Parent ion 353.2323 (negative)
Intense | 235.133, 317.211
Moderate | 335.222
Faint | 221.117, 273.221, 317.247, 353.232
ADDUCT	[M-H]-
NEUTRAL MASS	354.2406
FORMULA	C20H34O5
FRAGMENTS	335.222 C20H31O4-, 317.211 C20H29O3-, 273.221 C19H29O-, 235.133 C14H19O3-
NEUTRAL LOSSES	H2O (water) to 335.222, H4O2 (two waters) to 317.211
SMILES	C(=O)(O)CCCCCCC1C(=O)CC(O)C1C=CC(O)CCCCC
NAME	alprostadil
INSTRUMENT	Orbitrap ID-X
COLLISION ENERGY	NCE 20%
